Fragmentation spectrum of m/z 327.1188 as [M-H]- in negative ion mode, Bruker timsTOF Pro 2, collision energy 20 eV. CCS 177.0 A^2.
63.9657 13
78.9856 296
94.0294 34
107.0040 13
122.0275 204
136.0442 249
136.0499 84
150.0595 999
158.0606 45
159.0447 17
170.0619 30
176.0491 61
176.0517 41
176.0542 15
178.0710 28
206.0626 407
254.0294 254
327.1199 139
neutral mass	328.1257
formula	C15H21FN2O3S
fragments	254.0294 C11H9FNO3S-, 150.0595 C5H12NO2S-, 136.0442 C4H10NO2S-, 122.0275 C3H8NO2S-, 78.9856 CH3O2S-
smiles	C(=O)(CS(=O)(=O)N(CC)CC)NC1CC1c1ccccc1F
name	2-(diethylsulfamoyl)-N-[2-(2-fluorophenyl)cyclopropyl]acetamide
